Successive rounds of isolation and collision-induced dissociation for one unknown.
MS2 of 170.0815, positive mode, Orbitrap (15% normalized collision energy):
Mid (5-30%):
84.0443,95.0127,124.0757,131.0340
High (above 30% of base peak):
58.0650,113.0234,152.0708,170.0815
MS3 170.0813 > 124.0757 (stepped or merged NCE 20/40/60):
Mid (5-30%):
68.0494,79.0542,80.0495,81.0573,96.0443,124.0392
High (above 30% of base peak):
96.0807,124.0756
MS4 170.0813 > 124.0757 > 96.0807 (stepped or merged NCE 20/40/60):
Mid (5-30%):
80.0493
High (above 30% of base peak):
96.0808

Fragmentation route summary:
C8H12NO3+ -(CH2O2)-> C7H10NO+ -(CO)-> C6H10N+
{"adduct": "[M+H]+", "formula": "C8H11NO3", "smiles": "O=C(O)C1(C(=O)NC2CC2)CC1"}
